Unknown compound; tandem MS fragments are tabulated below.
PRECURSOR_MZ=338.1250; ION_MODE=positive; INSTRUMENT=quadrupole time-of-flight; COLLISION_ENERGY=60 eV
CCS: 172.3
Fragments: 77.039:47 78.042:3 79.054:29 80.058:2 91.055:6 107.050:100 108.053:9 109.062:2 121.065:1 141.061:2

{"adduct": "[M+H]+", "formula": "C17H23NO2S2", "groups": "benzene ring, thiazole", "smiles": "CC(C)Oc1ccccc1CS(=O)Cc1csc(C(C)C)n1"}
